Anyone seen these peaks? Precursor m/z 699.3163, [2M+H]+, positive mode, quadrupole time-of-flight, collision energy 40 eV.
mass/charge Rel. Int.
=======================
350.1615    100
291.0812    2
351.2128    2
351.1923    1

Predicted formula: C19H19N5O2. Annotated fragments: 350.1615 C19H20N5O2+.
